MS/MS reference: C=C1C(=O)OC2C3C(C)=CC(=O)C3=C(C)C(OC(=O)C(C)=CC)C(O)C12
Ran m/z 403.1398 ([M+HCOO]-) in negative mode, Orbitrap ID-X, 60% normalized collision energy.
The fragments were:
44.998/1000 [CHO2-]
99.045/81 [C5H7O2-]
170.073/35 [C12H10O-]
185.097/50 [C13H13O-]
198.068/59 [C13H10O2-]
213.091/57 [C14H13O2-]
